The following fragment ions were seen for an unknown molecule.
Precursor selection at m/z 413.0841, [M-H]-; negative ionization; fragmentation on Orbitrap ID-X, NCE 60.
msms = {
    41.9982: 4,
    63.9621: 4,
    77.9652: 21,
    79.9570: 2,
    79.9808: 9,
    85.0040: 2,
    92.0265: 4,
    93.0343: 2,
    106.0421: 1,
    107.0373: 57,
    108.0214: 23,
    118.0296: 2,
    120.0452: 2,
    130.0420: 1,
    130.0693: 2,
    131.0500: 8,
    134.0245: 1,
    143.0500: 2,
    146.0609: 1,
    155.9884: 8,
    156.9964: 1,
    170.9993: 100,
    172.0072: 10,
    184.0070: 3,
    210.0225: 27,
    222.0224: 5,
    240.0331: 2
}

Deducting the [M-H]- adduct from the precursor gives 413.0841 + 1.0073 = 414.0914 Da.
5 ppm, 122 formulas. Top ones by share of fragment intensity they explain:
C19H19N4O3PS -0.4 ppm, 100%
C18H15FN6O3S +0.8 ppm, 100%
C11H23N6O5PS2 +1.2 ppm, 100%
C14H20F2N2O8S +1.3 ppm, 100%
C17H22N2O6S2 -1.3 ppm, 100%
Tie-break: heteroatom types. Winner C17H22N2O6S2 (-1.3 ppm, RDBE 8); runner-up C19H19N4O3PS needs more element kinds.
Annotated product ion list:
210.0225 C9H8NO3S-, loss of C8H13NO3S
172.0072 C6H6NO3S-, loss of C11H15NO3S
170.9993 C6H5NO3S-, loss of C11H16NO3S
79.9808 H2NO2S-, loss of C17H19NO4S
77.9652 NO2S-, loss of C17H21NO4S
What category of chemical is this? Benzene and substituted derivatives
On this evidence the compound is Apratastat (C17H22N2O6S2), SMILES c1(OCC#CCO)ccc(S(=O)(=O)N2CCSC(C)(C)C2C(=O)NO)cc1.
